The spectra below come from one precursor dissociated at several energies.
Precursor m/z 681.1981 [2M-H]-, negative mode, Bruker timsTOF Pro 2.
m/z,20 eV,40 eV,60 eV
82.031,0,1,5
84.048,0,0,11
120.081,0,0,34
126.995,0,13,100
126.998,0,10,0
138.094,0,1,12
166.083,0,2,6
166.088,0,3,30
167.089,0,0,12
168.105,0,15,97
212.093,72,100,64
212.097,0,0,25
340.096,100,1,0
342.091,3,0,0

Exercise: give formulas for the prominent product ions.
340.096 C16H19ClNO5-; 212.093 C10H14NO4-; 168.105 C9H14NO2-; 166.088 C9H12NO2-; 138.094 C8H12NO-; 84.048 C4H6NO-
So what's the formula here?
C16H20ClNO5
In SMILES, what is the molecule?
c1(OCCC(=O)N(CC(=O)O)C2CCOCC2)ccc(Cl)cc1
Q: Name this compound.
2-[3-(4-chlorophenoxy)-N-(oxan-4-yl)propanamido]acetic acid
